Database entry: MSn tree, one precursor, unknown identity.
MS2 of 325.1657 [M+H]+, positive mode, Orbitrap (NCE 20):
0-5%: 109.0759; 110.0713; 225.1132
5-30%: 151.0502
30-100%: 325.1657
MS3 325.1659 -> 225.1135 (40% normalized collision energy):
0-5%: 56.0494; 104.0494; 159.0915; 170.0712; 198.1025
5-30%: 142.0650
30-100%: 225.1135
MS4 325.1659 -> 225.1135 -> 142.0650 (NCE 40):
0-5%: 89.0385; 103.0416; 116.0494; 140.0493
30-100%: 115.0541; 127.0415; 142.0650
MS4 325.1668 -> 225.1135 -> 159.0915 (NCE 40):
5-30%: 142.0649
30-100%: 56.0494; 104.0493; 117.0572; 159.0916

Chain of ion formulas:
C18H21N4O2+ -(C5H8O2)-> C13H13N4+
Question: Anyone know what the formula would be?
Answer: C18H20N4O2
Question: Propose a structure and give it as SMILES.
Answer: CN(CC1COCCO1)c1cc(-c2ccccc2)nc2ccnn12
